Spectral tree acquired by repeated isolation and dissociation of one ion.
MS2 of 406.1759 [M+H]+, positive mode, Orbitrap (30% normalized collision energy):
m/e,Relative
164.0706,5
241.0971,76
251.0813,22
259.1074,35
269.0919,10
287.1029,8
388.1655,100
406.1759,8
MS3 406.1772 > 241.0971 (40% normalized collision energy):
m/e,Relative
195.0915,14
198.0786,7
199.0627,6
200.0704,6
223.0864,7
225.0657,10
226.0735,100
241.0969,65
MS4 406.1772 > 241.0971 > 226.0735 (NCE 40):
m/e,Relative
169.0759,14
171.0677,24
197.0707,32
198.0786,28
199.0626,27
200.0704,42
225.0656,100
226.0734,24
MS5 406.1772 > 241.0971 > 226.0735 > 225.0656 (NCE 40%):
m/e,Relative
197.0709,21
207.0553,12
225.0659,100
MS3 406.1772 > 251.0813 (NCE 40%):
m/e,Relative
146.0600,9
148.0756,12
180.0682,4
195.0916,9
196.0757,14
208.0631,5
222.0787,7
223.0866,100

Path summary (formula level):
C23H24N3O4+ -(C9H11NO2)-> C14H13N2O2+ -(CH3)-> C13H10N2O2+ -(H)-> C13H9N2O2+
C23H24N3O4+ -(C8H13NO2)-> C15H11N2O2+
Formula: C23H23N3O4
Smiles: COc1ccc(C)cc1NC(=O)c1ccc(C(=O)Nc2cc(C)ccc2OC)nc1
